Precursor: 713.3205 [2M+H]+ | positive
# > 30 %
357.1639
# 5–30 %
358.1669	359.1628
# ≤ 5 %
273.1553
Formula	C20H24N2O2S
Instrument	Bruker timsTOF Pro 2
Collision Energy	20 eV
Ccs	270.9
